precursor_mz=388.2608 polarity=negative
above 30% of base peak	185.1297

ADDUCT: [M-H]-
NEUTRAL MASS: 389.2678
FORMULA: C22H35N3O3
FRAGMENTS: 185.1297 C9H17N2O2-
SMILES: Cc1ccccc1C(NC(=O)N1CCCC(N(C)CC(=O)O)CC1)C(C)(C)C
INSTRUMENT: Bruker timsTOF Pro 2
COLLISION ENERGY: 60 eV
CCS: 194.3
